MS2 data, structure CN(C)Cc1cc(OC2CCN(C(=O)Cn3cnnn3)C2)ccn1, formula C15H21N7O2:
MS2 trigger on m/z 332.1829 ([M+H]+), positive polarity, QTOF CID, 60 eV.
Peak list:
96.0452 (100.0), 70.0654 (65.7), 108.0451 (31.9), 110.0611 (10.9), 153.1030 (10.1), 80.0499 (9.2), 68.0502 (4.6), 122.0609 (4.5), 151.0879 (3.1), 82.0646 (2.5), 68.0120 (2.3), 123.0550 (2.2)
Collision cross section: 168.2
